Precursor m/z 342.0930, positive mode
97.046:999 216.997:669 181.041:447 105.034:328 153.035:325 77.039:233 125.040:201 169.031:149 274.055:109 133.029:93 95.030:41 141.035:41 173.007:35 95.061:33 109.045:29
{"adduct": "[M+H]+", "neutral_mass": "341.0846", "candidate_formulas": "C9H11F4N7O3 (-0.7 ppm), C10H19ClF3NO6 (+1.2 ppm), C19H13F2NO3 (-1.8 ppm), C14H16FN3O4S (+3.4 ppm), C25H11NO (+4.9 ppm); 87 CHNOPSFCl formulas within 10 ppm", "formula": "C14H16FN3O4S", "diagnostic_ions": "109.045 = fluorobenzyl", "groups": "carboxylic acid; sulfonamide; benzene ring; pyrazole; aryl fluoride", "smiles": "Cc1cc(C(=O)O)c(F)c(S(=O)(=O)N(C)CCn2cccn2)c1", "instrument": "Bruker timsTOF Pro 2", "collision_energy": "40 eV", "ccs": "174.8"}
